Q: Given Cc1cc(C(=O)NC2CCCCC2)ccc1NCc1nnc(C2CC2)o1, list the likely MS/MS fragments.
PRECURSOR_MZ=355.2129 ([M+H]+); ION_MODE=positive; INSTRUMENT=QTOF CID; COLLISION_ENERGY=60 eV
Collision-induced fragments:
# +++, above 30% of base peak
120.0810 [C8H10N+] 146.0607 [C9H8NO+] 163.0872 [C9H11N2O+]
# ++, 5-30%
77.0387 [C6H5+] 91.0546 [C7H7+] 93.0700 [C7H9+] 106.0652 [C7H8N+] 111.0559 [C5H7N2O+] 117.0337 [C8H5O+] 117.0578 [C8H7N+] 118.0650 [C8H8N+] 119.0727 [C8H9N+] 134.0607 [C8H8NO+] 148.0763 [C9H10NO+] 245.1656 [C15H21N2O+]
# +, below 5%
89.0388 [C7H5+]
Collision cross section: 203.3
